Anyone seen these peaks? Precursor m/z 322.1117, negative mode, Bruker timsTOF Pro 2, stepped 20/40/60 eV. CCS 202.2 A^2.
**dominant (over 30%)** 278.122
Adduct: [M-H]-. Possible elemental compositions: C16H21NO4S (-0.5 ppm), C18H23Cl2N (-5.5 ppm), C10H19FN5O4P (+9.6 ppm); 45 CHNOPSFCl formulas within 10 ppm. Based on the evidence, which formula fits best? C16H21NO4S. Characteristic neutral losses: CO2 (carbon dioxide) to 278.122. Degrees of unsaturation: 7. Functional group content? carboxylic acid; amide; piperidine; thiophene. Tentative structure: O=C(O)c1ccc(C(=O)N2CCC(OC3CCCC3)CC2)s1.
